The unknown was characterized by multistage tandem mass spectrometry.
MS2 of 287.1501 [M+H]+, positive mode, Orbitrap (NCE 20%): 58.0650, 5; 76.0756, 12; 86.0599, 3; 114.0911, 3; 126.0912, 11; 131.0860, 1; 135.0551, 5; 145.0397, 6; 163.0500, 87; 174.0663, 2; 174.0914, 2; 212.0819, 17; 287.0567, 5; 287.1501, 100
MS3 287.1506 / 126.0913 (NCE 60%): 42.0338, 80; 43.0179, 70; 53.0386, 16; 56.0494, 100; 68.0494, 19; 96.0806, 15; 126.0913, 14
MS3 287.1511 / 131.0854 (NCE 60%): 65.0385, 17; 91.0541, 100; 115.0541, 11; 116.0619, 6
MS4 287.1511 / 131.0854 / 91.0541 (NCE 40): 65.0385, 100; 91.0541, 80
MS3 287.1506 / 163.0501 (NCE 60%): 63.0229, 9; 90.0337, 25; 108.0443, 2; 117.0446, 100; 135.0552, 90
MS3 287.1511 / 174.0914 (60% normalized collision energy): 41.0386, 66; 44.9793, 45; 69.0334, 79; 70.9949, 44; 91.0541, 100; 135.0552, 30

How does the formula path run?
C15H19N4O2+, minus C8H7N3O gives C7H12NO+
FORMULA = C15H18N4O2
SMILES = c1(C(=O)N2CC3OCCN(C)C3C2)ccc2cc[nH]c2n1
